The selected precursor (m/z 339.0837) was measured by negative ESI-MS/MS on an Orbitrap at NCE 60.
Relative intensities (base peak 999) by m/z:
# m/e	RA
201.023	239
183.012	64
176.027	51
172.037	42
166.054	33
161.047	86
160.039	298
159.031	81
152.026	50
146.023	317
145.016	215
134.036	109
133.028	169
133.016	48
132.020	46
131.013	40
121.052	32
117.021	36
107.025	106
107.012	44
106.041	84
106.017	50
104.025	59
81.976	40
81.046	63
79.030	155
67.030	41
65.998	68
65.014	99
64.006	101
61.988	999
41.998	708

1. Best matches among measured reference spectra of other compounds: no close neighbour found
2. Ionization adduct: [M-H]-
3. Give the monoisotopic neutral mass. 340.0902
4. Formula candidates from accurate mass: C15H15ClF2N4O (+2.2 ppm), C13H14F2N6OS (-2.4 ppm), C23H13FO2 (+3.0 ppm); 46 CHNOPSFCl formulas within 5 ppm
5. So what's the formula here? C15H15ClF2N4O
6. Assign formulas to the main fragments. 160.039 C7H4N4O-, 146.023 C6H2N4O-, 134.036 C6H4N3O-, 107.025 C5H3N2O-, 79.030 C4H3N2-, 65.014 C3HN2-, 64.006 C3N2-, 41.998 CNO-
7. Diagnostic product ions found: 41.998 = cyanate
8. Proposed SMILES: Cn1ncc(NC(=O)N2CC(c3ccc(Cl)cc3)C2)c1C(F)F
9. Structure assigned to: 3-(4-chlorophenyl)-N-[5-(difluoromethyl)-1-methyl-1H-pyrazol-4-yl]azetidine-1-carboxamide
